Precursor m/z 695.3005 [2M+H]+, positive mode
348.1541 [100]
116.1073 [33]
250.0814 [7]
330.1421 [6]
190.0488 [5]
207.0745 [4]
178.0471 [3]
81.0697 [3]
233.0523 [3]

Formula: C15H20F3N3O3
Smiles: O=C(NCc1ccc(OCC(F)(F)F)nc1)NC1CCC(CO)C1
Name: 3-[(1S,3R)-3-(hydroxymethyl)cyclopentyl]-1-{[6-(2,2,2-trifluoroethoxy)pyridin-3-yl]methyl}urea
Instrument: Bruker timsTOF Pro 2
Collision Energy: 40 eV
Ccs: 254.4
